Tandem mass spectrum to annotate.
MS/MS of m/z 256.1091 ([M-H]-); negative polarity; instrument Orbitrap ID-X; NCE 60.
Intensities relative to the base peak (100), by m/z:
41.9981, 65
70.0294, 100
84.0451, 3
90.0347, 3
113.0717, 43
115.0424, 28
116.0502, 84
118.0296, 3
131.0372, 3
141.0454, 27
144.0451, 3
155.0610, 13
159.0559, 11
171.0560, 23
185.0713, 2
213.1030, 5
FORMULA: C14H15N3O2
GROUPS: amide, benzene ring, indole, pyrrolidine
SMILES: NC(=O)C1CCN(C(=O)c2ccc3[nH]ccc3c2)C1
